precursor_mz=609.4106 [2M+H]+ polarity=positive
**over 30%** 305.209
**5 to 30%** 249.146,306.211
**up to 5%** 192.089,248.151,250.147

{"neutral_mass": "304.2012", "formula": "C15H24N6O", "fragments": "305.209 C15H25N6O+, 249.146 C11H17N6O+", "groups": "tertiary amine, pyrazole, pyrimidine", "smiles": "CN1CCCN(c2nc3c(cnn3C(C)(C)C)c(=O)[nH]2)CC1", "instrument": "Bruker timsTOF Pro 2", "collision_energy": "40 eV", "ccs": "233.1"}
